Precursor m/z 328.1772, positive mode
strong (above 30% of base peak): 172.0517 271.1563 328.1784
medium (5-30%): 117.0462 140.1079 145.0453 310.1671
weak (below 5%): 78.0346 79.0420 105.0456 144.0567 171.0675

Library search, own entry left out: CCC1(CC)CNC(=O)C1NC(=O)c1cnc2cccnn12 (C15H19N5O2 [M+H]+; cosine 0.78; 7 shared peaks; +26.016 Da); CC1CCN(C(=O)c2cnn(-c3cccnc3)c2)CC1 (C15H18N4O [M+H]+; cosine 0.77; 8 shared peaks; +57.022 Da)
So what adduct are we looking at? [M+H]+
Neutral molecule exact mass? 327.1695
Formula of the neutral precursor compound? C17H21N5O2
Exercise: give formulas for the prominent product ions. 310.1671 C17H20N5O+, 271.1563 C15H19N4O+, 172.0517 C9H6N3O+, 144.0567 C8H6N3+, 140.1079 C8H14NO+, 78.0346 C5H4N+
List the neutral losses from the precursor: H2O (water) to 310.1671
Which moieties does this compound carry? amide, lactam, pyridine, pyrazole
Output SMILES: CCC1(CC)CNC(=O)C1NC(=O)c1cnn(-c2cccnc2)c1
Instrument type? Bruker timsTOF Pro 2
Collision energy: stepped 20/40/60 eV
Collision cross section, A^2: 193.8
